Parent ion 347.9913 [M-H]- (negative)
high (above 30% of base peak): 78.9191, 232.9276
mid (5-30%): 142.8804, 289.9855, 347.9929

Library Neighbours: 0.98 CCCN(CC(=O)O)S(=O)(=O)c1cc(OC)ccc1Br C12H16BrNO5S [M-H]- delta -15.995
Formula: C12H16BrNO4S
Fragments: 289.9855 C10H13BrNO2S-; 232.9276 C7H6BrO2S-; 78.9191 Br-
Smiles: CCCN(CC(=O)O)S(=O)(=O)c1cccc(C)c1Br
Instrument: Bruker timsTOF Pro 2
Collision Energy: 20 eV
Ccs: 169.2
